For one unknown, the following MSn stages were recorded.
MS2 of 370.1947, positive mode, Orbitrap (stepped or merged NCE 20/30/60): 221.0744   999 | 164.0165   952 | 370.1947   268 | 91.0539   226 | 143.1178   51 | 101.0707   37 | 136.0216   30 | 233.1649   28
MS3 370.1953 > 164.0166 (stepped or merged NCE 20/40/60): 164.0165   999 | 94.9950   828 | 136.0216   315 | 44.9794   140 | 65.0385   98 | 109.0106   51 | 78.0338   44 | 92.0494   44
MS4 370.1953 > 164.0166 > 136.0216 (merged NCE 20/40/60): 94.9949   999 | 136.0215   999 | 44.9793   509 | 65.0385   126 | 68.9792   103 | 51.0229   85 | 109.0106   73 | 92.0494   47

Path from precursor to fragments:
C21H28N3OS+ -(C13H22N2)-> C8H6NOS+ -(CO)-> C7H6NS+
Which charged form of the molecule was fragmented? [M+H]+
So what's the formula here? C21H27N3OS
Class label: Organoheterocyclic compounds > Thienopyrroles
What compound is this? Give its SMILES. CC(C)N(CCCNC(=O)c1cc2sccc2n1C)Cc1ccccc1
